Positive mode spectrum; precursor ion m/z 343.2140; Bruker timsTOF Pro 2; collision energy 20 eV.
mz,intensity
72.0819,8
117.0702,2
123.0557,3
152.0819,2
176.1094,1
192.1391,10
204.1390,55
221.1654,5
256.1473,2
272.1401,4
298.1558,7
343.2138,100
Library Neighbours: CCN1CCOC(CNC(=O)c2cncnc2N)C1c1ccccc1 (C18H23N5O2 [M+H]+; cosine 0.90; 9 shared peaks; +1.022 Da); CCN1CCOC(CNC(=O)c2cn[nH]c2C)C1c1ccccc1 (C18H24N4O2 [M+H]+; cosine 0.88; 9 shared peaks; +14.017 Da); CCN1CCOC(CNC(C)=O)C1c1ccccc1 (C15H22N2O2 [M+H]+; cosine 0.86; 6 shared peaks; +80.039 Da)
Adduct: [M+H]+
Candidate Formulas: C14H29F3N4S (+0.6 ppm), C19H26N4O2 (+3.4 ppm), C16H30ClF3N2 (+5.1 ppm), C16H32F2O3S (+7.9 ppm); 32 CHNOPSFCl formulas within 10 ppm
Formula: C19H26N4O2
Rdbe: 9
Smiles: CCN1CCOC(CNC(=O)Cc2ccnn2C)C1c1ccccc1
